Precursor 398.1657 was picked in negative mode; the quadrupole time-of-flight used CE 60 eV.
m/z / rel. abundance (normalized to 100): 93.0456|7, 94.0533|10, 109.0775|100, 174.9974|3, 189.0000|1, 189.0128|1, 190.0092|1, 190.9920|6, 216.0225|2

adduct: [M-H]-
neutral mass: 399.1729
formula: C20H25N5O2S
rdbe: 11
groups: amide, benzene ring, morpholine, pyrazole, thiazole
smiles: CCn1nc(C(C)C)cc1C(=O)Nc1ccc2nc(N3CCOCC3)sc2c1
